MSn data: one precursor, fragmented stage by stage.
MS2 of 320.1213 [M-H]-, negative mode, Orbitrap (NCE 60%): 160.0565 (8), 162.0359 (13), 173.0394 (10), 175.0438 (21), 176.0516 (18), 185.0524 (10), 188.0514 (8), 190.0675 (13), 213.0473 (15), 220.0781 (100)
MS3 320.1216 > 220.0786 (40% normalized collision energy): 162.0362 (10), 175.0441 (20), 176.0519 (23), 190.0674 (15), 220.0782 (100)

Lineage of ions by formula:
C16H16F2N3O2- -(C4H5FN2)-> C12H11FNO2-
- State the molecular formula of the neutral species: C16H17F2N3O2
- Elucidated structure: Cn1cc(NC(=O)C2(c3ccc(F)cc3F)CCOCC2)cn1
